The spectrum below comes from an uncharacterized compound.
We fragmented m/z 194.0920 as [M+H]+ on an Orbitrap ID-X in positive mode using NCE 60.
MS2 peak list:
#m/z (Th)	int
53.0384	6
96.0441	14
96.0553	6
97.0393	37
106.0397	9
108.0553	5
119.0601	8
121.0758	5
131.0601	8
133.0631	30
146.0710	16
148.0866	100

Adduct [M+H]+ -> M = 194.0920 - 1.0073 = 193.0847 Da
A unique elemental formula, C9H11N3O2, is obtained at 5 ppm (-2.1 ppm; RDBE 6).
Product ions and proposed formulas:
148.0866 C8H10N3+, loss of formic acid (or H2O + CO) (CH2O2)
146.0710 C8H8N3+, loss of CH4O2
133.0631 C7H7N3+, loss of C2H5O2
131.0601 C8H7N2+, loss of CH5NO2
119.0601 C7H7N2+, loss of glycine (C2H5NO2)
106.0397 C5H4N3+, loss of C4H8O2
96.0441 C5H6NO+, loss of C4H6N2O
Which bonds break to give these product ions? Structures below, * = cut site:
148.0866 *C1CCCN1c1ncccn1
146.0710 *C1CCCN1c1ncccn1
133.0631 *CCCN(*)c1ncccn1
106.0397 *CN(*)c1ncccn1
Best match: 1-(pyrimidin-2-yl)pyrrolidine-2-carboxylic acid (C9H11N3O2), SMILES C1(C(=O)O)CCCN1c1ncccn1
